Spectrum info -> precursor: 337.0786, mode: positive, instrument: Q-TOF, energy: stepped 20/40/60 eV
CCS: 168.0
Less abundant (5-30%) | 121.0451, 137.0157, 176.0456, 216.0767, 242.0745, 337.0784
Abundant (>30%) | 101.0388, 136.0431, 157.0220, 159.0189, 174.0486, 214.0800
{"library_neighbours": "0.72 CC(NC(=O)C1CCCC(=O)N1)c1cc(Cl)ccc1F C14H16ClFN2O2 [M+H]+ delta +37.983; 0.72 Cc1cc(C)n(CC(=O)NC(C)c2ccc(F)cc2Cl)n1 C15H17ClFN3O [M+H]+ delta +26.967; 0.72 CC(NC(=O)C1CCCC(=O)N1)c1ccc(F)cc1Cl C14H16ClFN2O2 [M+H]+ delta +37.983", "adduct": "[M+H]+", "formula": "C13H18ClFN2O3S", "fragments": "242.0745 C12H14ClFNO+; 214.0800 C11H14ClFN+; 174.0486 C8H10ClFN+; 157.0220 C8H7ClF+; 137.0157 C8H6Cl+; 136.0431 C4H10NO2S+; 121.0451 C8H6F+; 101.0388 C8H5+", "rdbe": "5", "smiles": "CC(C)(NS(C)(=O)=O)C(=O)NCCc1ccc(F)cc1Cl", "name": "N-[2-(2-chloro-4-fluorophenyl)ethyl]-2-methanesulfonamido-2-methylpropanamide"}
